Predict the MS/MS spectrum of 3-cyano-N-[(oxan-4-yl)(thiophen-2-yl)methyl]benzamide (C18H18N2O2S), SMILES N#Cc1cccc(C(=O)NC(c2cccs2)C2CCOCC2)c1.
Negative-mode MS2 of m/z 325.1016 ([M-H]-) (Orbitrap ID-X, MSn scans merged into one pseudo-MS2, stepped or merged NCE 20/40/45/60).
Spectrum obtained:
325.1015;100% [C18H17N2O2S-]
102.0348;32% [C7H4N-]
241.0981;25% [C14H13N2O2-]
240.0361;22% [C13H8N2OS-]
211.0875;13% [C13H11N2O-]
82.9955;12% [C4H3S-]
41.9981;7% [CNO-]
110.0609;3% [C6H8NO-]
110.0070;2% [C5H4NS-]
